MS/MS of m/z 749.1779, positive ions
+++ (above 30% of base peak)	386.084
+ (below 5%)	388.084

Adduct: [2M+Na]+
Exact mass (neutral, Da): 363.0941
Provide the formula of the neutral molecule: C18H18FNO4S
Which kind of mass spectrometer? Bruker timsTOF Pro 2
Which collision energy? 40 eV
Collision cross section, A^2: 243.8
